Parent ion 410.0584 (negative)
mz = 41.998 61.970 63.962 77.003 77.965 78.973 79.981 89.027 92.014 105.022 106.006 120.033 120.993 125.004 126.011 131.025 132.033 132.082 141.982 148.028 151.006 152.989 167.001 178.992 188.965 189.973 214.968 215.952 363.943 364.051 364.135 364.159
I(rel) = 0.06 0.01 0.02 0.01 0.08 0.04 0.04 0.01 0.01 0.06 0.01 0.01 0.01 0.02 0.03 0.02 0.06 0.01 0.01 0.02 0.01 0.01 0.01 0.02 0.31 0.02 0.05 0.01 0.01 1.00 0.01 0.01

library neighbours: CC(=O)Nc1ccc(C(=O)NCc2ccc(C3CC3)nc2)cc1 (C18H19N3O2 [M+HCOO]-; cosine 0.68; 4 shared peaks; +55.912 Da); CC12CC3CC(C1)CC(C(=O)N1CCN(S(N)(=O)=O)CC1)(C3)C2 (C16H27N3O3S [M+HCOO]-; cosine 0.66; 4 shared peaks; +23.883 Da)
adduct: [M+HCOO]-
formula: C16H16ClN3O3S
fragments: 364.051 C16H15ClN3O3S-; 214.968 C7H4ClN2O2S-; 126.011 C6H5ClN-; 79.981 H2NO2S-; 78.973 HNO2S-; 77.965 NO2S-; 41.998 CNO-
diagnostic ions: 41.998 = cyanate
class: Benzenesulfonamides
name: Indapamide
smiles: CC1Cc2ccccc2N1NC(=O)c1ccc(Cl)c(S(N)(=O)=O)c1
instrument: Orbitrap ID-X
collision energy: stepped or merged NCE 15/20/60
